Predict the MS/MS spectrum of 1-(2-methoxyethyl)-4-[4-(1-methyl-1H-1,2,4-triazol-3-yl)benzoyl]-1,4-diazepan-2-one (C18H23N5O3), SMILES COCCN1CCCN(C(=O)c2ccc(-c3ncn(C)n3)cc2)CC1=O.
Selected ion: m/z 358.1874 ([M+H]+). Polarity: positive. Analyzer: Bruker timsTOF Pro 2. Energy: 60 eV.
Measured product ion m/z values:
77.039	2% C6H5+
90.034	11% C6H4N+
103.055	4%
104.050	7% C7H6N+
115.042	7% C8H5N+
117.045	16% C7H5N2+
129.045	3% C8H5N2+
131.061	16% C8H7N2+
143.048	8% C10H7O+
158.072	100% C9H8N3+
186.067	28% C10H8N3O+
CCS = 188.6
